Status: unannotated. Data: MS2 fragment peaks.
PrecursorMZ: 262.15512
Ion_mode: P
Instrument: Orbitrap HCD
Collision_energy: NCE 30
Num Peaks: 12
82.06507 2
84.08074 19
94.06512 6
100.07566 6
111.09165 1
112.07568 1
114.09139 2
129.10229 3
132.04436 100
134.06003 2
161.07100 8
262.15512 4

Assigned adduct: [M+H]+. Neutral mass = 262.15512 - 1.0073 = 261.1478 Da.
Accurate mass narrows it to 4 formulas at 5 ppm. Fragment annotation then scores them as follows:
C14H19N3O2 +0.4 ppm, 100%
C7H19N9S -2.2 ppm, 19%
C9H20ClN7 +3.7 ppm, 19%
C11H20FN3O3 -3.9 ppm, 27%
Formula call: C14H19N3O2 | +0.4 ppm | RDBE 7
The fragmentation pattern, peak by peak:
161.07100 C9H9N2O+, loss of C5H11NO
132.04436 C8H6NO+, loss of C6H14N2O
100.07566 C5H10NO+, loss of C9H10N2O
94.06512 C6H8N+, loss of C8H12N2O2
84.08074 C5H10N+, loss of C9H10N2O2
ID: CN1CCC(O)(CNCc2cc3cnccc3o2)C1  FORMULA: C14H19N3O2
